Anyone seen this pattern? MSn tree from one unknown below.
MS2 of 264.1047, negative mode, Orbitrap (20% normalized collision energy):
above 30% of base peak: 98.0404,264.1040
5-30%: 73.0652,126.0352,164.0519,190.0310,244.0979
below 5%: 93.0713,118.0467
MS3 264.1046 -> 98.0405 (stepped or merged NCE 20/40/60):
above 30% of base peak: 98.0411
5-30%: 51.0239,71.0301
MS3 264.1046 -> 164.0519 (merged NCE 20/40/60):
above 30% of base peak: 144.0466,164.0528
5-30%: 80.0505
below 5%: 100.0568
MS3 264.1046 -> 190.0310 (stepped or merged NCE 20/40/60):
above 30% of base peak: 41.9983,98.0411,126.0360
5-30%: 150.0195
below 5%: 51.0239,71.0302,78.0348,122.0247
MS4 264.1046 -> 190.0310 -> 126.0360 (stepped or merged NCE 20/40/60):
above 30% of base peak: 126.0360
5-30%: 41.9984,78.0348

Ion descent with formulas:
C11H16F2NO4- -(C6H11FO4)-> C5H5FN-
Adduct: [M-H]-
Formula: C11H17F2NO4
Smiles: CC(C)(C)OC(=O)N1CC(F)(F)CC1(C)C(=O)O
